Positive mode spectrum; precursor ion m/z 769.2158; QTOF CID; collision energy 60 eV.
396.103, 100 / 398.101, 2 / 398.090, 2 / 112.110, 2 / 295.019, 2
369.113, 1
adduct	[2M+Na]+
formula	C15H23N3O4S2
precursor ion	C30H46N6NaO8S4+
smiles	COC1CC(NC(=O)NCC2CCN(S(=O)(=O)c3cccs3)C2)C1
